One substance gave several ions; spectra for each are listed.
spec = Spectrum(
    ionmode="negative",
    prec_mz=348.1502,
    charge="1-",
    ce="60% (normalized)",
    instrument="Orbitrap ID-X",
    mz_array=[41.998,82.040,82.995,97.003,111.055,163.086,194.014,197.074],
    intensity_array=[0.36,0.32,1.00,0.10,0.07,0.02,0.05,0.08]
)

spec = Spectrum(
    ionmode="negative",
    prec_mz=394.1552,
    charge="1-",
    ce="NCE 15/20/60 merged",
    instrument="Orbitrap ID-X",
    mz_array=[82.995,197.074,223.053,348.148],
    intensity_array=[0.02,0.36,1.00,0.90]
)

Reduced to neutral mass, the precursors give 349.1575 from 348.1502 as [M-H]-; 349.1570 from 394.1552 as [M+HCOO]-.
Molecular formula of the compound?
C16H23N5O2S
Fragmentation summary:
from the [M-H]- precursor, 41.998 CNO-
Q: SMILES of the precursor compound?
C(C)C(NC(=O)Nc1ccnn1CCC)C(=O)NCc1cccs1
